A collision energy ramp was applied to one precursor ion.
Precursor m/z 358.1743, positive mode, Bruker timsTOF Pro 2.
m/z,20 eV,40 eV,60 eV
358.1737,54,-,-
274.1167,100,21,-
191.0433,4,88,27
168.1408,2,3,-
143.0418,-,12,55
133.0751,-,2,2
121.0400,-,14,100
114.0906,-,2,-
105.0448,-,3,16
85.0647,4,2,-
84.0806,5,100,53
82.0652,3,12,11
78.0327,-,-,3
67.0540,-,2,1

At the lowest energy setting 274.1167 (C12H15F3N3O+) is the base peak; at the highest, 121.0400 (C6H5N2O+) is.
adduct: [M+H]+
formula: C17H22F3N3O2
smiles: C(F)(F)(F)C(=O)N(c1cccnc1)C1CCN(C(=O)C(C)CC)CC1
